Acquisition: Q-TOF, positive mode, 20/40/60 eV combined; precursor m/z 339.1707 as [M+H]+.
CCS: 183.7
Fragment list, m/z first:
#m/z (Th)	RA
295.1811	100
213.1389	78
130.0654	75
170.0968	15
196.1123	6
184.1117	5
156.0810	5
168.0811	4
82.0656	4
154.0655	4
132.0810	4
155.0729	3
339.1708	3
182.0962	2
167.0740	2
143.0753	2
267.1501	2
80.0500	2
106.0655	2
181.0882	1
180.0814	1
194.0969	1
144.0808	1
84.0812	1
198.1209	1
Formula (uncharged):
C20H22N2O3
Functional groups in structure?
carboxylic acid; amide; benzene ring; pyridine; piperidine
Structure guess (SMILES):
c1cccc2nccc(C3CCN(C(=O)C4(C(=O)O)CCC4)CC3)c12
Proper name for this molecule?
1-[4-(quinolin-4-yl)piperidine-1-carbonyl]cyclobutane-1-carboxylic acid
